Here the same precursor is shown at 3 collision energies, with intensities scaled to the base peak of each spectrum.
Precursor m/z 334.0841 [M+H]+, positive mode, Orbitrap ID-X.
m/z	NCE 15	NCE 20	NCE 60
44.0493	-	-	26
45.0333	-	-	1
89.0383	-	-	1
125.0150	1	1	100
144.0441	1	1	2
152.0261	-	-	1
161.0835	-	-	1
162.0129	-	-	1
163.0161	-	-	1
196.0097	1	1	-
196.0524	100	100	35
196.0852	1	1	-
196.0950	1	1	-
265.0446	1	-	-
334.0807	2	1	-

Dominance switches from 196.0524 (C10H11ClNO+) to 125.0150 (C7H6Cl+) across the collision energy range.
FRAGMENTS	196.0524 C10H11ClNO+; 125.0150 C7H6Cl+; 44.0493 C2H6N+
FORMULA	C17H16ClNO4
SMILES	O=C(Cc1ccc(Cl)cc1)NCCOc1ccc2c(c1)OCO2
